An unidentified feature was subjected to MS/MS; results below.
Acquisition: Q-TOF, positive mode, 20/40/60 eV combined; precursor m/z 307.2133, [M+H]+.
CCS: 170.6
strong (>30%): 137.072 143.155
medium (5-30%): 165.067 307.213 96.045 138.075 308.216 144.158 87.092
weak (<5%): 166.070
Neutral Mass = 306.2056
Precursor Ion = C16H27N4O2+
Formula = C16H26N4O2
Groups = amide; tertiary amine; piperazine; pyrimidine
Smiles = C1CN(C(=O)Cc2c(C)nc(C)[nH]c2=O)CCN1CC(C)C
